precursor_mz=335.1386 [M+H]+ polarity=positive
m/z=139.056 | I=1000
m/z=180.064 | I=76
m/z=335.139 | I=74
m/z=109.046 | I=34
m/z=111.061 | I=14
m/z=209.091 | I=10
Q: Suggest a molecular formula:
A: C15H18F4N2O2
Q: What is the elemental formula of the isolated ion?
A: C15H19F4N2O2+
Q: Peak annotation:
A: 180.064 C7H9F3NO+
Q: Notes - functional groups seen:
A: methoxy, urea, benzene ring, piperidine, trifluoromethyl, aryl fluoride
Q: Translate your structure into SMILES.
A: COc1ccc(F)cc1CNC(=O)N1CCCC(C(F)(F)F)C1
Q: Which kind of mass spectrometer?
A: Bruker timsTOF Pro 2
Q: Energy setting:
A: 20 eV
Q: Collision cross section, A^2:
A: 169.7
